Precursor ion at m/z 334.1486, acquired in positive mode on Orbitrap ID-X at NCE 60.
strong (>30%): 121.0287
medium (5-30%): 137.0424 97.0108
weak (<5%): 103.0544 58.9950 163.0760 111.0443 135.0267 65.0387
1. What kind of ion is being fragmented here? [M+H]+
2. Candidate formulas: C9H24ClN5O6 (-0.6 ppm), C15H22ClF2N3O (-1.9 ppm), C18H23NO3S (+4.4 ppm); 23 CHNOPSFCl formulas within 5 ppm
3. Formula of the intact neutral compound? C18H23NO3S
4. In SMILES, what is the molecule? c1cc(C(=O)NCC(C)(O)Cc2ccsc2)ccc1OC(C)C
